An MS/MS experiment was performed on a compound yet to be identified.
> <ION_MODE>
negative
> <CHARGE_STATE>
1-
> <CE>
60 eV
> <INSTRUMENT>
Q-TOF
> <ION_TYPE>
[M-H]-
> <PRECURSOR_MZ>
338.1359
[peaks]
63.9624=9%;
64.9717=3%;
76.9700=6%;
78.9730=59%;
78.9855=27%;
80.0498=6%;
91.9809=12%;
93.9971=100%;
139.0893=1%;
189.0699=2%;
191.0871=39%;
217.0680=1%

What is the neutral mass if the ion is [M-H]-? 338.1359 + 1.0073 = 339.1432 Da.
formula_candidates=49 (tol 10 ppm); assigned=C13H23F2N3O3S; error=+1.1 ppm; rdbe=3
Here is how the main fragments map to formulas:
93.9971 CH4NO2S-, loss of C12H18F2N2O
91.9809 CH2NO2S-, loss of C12H20F2N2O
80.0498 C5H6N-, loss of C8H16F2N2O3S
78.9855 CH3O2S-, loss of C12H19F2N3O
78.9730 HNO2S-, loss of C13H21F2N2O
76.9700 CHO2S-, loss of C12H21F2N3O
63.9624 O2S-, loss of C13H22F2N3O
Rough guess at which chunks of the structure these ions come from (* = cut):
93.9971 *NS(C)(=O)=O
91.9809 *NS(C)(=O)=O
80.0498 *C1CCCCN1*
78.9855 *S(C)(=O)=O
The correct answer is N-{[1-(4,4-difluoropiperidine-1-carbonyl)piperidin-2-yl]methyl}methanesulfonamide, C13H23F2N3O3S, SMILES CS(=O)(=O)NCC1CCCCN1C(=O)N1CCC(F)(F)CC1.
